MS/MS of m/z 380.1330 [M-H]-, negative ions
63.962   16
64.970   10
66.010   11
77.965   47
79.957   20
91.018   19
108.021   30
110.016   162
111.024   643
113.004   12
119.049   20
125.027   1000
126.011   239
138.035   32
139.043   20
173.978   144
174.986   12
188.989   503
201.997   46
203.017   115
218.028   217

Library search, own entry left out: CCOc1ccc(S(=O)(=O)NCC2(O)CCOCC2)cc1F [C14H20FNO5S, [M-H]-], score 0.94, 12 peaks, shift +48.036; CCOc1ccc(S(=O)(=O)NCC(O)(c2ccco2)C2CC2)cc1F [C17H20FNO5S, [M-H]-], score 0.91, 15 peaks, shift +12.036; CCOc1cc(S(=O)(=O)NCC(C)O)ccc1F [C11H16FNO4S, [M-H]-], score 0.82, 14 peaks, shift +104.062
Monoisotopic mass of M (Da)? 381.1410
Which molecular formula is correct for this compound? C19H24FNO4S
Inferred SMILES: CCOc1ccc(S(=O)(=O)NCC(C)(O)CCc2ccccc2)cc1F
Which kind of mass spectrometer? Orbitrap ID-X
Collision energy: NCE 60%
